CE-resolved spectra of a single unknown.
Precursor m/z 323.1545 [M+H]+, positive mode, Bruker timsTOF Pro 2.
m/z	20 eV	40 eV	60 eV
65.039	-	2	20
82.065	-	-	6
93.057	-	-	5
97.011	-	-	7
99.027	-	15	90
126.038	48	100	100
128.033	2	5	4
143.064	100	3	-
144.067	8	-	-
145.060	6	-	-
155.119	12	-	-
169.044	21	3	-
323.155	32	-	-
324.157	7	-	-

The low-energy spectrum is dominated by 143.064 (C6H11N2S+), the high-energy spectrum by 126.038 (C6H8NS+).
{"fragments": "169.044 C7H9N2OS+, 155.119 C8H15N2O+, 143.064 C6H11N2S+, 126.038 C6H8NS+, 65.039 C5H5+", "formula": "C15H22N4O2S", "smiles": "C(=O)(NCc1ncc(CC)s1)NCC1CC(=O)N(C2CC2)C1"}
